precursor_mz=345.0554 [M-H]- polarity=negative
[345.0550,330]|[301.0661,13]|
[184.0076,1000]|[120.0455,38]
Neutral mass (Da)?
346.0623
Formulas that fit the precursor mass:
C10H13F3N2O8 (+0.8 ppm), C16H14N2O5S (+1.0 ppm), C10H20Cl2N4O3S (-1.9 ppm), C9H14F4N6S2 (-8.9 ppm), C11H12ClFN6O4 (+9.9 ppm); 121 CHNOPSFCl formulas within 10 ppm
Composition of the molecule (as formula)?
C16H14N2O5S
Proposed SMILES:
NC(=O)c1cccc(S(=O)(=O)N2c3ccccc3CC2C(=O)O)c1
Compound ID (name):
1-(3-carbamoylbenzenesulfonyl)-2,3-dihydro-1H-indole-2-carboxylic acid
Which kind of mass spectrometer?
Bruker timsTOF Pro 2
Collision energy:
20 eV
Collision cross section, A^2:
172.9
